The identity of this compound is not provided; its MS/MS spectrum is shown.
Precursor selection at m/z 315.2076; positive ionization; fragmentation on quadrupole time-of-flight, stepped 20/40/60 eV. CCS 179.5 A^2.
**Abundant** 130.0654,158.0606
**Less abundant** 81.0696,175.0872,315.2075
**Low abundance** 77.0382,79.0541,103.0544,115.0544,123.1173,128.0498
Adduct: [M+H]+
Formula: C19H26N2O2
Name: 3-{[(2-cyclohexyl-1-hydroxypropan-2-yl)amino]methyl}quinolin-2-ol
Smiles: CC(CO)(NCc1cc2ccccc2nc1O)C1CCCCC1
